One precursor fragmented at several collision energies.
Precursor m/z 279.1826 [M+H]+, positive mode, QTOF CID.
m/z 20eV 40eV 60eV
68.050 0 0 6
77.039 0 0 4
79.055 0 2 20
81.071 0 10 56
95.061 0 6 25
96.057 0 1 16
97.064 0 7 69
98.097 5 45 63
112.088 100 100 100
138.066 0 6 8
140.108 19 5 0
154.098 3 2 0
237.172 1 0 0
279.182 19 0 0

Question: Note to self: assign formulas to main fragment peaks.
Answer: 140.108 C8H14NO+; 112.088 C5H10N3+; 98.097 C6H12N+; 97.064 C6H9O+; 96.057 C4H6N3+; 95.061 C5H7N2+; 81.071 C6H9+; 79.055 C6H7+
Question: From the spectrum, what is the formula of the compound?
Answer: C14H22N4O2
Question: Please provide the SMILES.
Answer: CC(=O)NC(C(=O)Nc1cc(C)nn1C)C1CCCC1
Question: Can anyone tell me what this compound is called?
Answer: 2-cyclopentyl-N-(1,3-dimethyl-1H-pyrazol-5-yl)-2-acetamidoacetamide
